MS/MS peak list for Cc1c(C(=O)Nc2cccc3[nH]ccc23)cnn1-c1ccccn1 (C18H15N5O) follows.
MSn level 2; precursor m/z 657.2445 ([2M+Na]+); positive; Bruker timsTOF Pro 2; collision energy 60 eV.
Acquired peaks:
109.075 142
130.067 25
172.076 21
340.117 999
